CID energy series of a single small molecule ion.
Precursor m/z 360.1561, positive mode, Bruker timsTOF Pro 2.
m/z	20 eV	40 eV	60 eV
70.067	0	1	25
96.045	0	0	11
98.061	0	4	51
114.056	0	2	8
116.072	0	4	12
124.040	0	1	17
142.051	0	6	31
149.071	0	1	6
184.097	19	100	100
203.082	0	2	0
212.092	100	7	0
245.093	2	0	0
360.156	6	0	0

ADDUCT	[M+H]+
FORMULA	C18H21N3O5
SMILES	COc1ccc(-c2noc(CCCC(=O)N3CCC(C(=O)O)C3)n2)cc1
